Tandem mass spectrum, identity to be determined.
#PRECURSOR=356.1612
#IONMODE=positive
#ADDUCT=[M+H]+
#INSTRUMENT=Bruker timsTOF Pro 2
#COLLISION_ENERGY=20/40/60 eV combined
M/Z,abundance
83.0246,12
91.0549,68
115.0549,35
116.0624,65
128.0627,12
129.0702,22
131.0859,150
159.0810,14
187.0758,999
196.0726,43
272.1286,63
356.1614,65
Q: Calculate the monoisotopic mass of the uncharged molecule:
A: 355.1532
Q: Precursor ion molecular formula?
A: C19H22N3O4+
Q: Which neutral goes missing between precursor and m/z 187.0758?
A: C7H11N3O2
Q: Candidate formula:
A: C19H21N3O4
Q: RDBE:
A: 11
Q: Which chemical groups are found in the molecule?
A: amide, alcohol, benzene ring, pyrrolidine, furan
Q: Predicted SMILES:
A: Cc1noc(C2CC(O)CN2C(=O)c2oc3c(C)ccc(C)c3c2C)n1
